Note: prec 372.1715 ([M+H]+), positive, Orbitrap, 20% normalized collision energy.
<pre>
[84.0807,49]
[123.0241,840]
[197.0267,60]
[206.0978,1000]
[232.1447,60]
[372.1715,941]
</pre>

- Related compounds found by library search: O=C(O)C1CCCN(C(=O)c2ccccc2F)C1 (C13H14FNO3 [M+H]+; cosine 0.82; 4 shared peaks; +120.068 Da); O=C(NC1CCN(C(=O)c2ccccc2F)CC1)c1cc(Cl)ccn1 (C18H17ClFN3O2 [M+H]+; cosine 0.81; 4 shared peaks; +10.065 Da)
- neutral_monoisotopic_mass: 371.1645
- Candidate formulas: C18H24F3N3S (-0.2 ppm), C20H22FN3O3 (-0.8 ppm), C23H21N3O2 (+2.3 ppm), C20H25ClF3N (+3.9 ppm), C15H25N5O4S (+4.0 ppm); 35 CHNOPSFCl formulas within 5 ppm
- Which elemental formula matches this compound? C20H22FN3O3
- Which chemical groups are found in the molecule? amide; benzene ring; piperidine; aryl fluoride
- Top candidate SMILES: O=C(NC1CCN(C(=O)c2ccccc2F)CC1)c1onc2c1CCCC2
